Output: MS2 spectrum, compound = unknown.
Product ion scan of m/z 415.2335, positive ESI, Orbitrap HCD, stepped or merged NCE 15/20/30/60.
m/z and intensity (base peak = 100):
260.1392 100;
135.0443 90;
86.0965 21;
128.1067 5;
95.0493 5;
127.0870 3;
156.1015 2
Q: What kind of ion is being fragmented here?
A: [M+H]+
Q: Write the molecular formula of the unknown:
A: C22H30N4O4
Q: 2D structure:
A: CCC(C)C(NC(C)=O)C(=O)N1CCC(c2noc(-c3ccccc3OC)n2)CC1
Q: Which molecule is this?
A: N-[(2S,3S)-1-{4-[5-(2-methoxyphenyl)-1,2,4-oxadiazol-3-yl]piperidin-1-yl}-3-methyl-1-oxopentan-2-yl]acetamide
